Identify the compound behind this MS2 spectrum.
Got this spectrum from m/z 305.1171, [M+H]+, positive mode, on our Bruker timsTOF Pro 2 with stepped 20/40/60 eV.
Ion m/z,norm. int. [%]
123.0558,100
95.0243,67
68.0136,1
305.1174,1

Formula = C15H17ClN4O
Smiles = CCn1cc(C(=O)Nc2cc(Cl)ccc2NC2CC2)cn1
